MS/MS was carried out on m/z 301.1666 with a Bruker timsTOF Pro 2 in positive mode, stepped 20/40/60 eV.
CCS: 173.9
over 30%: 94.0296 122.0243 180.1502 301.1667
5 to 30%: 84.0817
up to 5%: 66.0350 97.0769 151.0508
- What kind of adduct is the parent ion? [M+H]+
- Predicted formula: C16H20N4O2
- State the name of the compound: 3-[4-(1-ethyl-1H-pyrazol-4-yl)piperidine-1-carbonyl]pyridin-2-ol
- Inferred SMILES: CCn1cc(C2CCN(C(=O)c3cccnc3O)CC2)cn1
